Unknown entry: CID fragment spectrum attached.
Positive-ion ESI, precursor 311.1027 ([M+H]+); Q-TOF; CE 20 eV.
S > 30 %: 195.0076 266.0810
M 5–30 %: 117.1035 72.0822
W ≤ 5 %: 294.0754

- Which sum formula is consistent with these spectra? C12H15ClN6O2
- Which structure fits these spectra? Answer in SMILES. CC(C)C(NC(=O)Nc1nc2cc(Cl)ccn2n1)C(N)=O
- Title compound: (2R)-2-[({7-chloro-[1,2,4]triazolo[1,5-a]pyridin-2-yl}carbamoyl)amino]-3-methylbutanamide
